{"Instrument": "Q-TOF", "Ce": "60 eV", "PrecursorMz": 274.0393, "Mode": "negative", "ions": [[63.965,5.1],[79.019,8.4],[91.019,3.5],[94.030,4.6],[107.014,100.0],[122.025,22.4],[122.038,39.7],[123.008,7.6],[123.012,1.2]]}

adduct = [M-H]-
formula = C10H13NO6S
name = 2-(3,4-dimethoxybenzenesulfonamido)acetic acid
smiles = COc1ccc(S(=O)(=O)NCC(=O)O)cc1OC
